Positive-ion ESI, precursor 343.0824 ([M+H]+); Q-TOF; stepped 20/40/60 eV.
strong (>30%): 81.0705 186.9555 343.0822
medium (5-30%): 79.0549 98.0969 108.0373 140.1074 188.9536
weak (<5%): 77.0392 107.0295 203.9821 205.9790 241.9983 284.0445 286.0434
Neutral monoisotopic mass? 342.0743. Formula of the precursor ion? C15H21BrFN2O+. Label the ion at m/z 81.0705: C6H9+. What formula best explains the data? C15H20BrFN2O. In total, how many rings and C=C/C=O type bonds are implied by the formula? 6. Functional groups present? amide, secondary amine, benzene ring, aryl fluoride, aryl bromide. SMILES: CC(=O)NC1CCC(NCc2cc(F)cc(Br)c2)CC1.
